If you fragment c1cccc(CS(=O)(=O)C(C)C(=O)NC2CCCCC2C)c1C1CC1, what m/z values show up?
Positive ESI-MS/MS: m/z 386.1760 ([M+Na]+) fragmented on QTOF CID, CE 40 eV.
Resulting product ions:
Minor | 109.050 [C4H8NNaO+], 176.116 [C10H17NaO+], 162.091, 115.056, 386.174 [C20H29NNaO3S+], 150.087 [C7H13NNaO+], 96.042 [C3H7NNaO+]
Moderate | 176.105 [C9H15NNaO+], 116.063 [C9H8+], 129.071, 134.095 [C7H13NNa+], 95.035 [C3H6NNaO+], 190.121 [C10H17NNaO+]
Major | 131.086 [C10H11+], 91.055 [C7H7+], 191.128 [C10H18NNaO+]
Ion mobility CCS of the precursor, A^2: 197.5
